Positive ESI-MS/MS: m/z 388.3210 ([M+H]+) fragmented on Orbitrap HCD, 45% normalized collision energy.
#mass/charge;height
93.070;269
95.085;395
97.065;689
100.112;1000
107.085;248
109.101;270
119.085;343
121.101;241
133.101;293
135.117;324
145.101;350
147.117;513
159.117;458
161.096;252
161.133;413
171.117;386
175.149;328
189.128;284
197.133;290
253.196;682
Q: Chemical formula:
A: C25H41NO2
Q: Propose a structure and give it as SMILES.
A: CCN(CC)CCOC1CCC2(C)C(=CCC3C4CCC(=O)C4(C)CCC32)C1
